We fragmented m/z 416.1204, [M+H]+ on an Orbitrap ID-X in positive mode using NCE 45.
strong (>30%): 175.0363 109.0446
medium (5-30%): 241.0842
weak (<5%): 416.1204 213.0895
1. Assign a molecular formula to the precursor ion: C21H17F3N3O3+
2. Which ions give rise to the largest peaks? 175.0363 C8H6F3O+
3. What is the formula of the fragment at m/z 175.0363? C8H6F3O+
4. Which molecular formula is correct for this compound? C21H16F3N3O3
5. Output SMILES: COc1cccc(-c2cc3c(=O)n(Cc4ccccc4OC(F)(F)F)ccn3n2)c1
